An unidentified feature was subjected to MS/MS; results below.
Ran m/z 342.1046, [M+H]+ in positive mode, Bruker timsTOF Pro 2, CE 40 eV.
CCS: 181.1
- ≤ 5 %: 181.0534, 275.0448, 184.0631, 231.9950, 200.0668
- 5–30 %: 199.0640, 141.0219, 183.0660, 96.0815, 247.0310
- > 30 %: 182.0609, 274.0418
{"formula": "C15H20ClN3O2S", "smiles": "CC1=CCN(c2ncc(S(=O)(=O)N3CCCC3)cc2Cl)CC1"}
